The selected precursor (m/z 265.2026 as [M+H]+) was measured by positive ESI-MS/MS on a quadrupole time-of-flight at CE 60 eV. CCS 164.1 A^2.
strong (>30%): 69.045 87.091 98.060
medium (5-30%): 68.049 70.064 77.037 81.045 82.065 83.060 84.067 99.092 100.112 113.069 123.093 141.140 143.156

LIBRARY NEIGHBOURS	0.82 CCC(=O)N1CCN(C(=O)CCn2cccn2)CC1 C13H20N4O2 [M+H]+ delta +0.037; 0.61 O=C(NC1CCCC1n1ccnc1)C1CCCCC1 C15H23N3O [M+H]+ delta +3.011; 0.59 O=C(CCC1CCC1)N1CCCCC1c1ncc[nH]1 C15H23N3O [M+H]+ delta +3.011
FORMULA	C14H24N4O
FRAGMENTS	98.060 C5H8NO+; 87.091 C4H11N2+; 69.045 C3H5N2+
GROUPS	amide, tertiary amine, piperazine, pyrazole
NAME	1-[4-(2-methylpropyl)piperazin-1-yl]-3-(1H-pyrazol-1-yl)propan-1-one
SMILES	CC(C)CN1CCN(C(=O)CCn2cccn2)CC1
